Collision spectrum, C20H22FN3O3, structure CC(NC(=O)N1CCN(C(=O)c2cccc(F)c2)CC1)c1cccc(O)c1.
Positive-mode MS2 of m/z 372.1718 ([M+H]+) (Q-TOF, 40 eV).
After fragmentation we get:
#1 77.039 41
#2 91.054 32 "C7H7+"
#3 93.070 65 "C7H9+"
#4 95.030 69 "C6H4F+"
#5 103.055 66 "C8H7+"
#6 121.065 425 "C8H9O+"
#7 123.025 999 "C7H4FO+"
#8 166.067 60 "C9H9FNO+"
#9 192.083 25 "C11H11FNO+"
#10 209.110 97 "C11H14FN2O+"
#11 235.089 34 "C12H12FN2O2+"
Ion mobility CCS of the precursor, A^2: 178.2
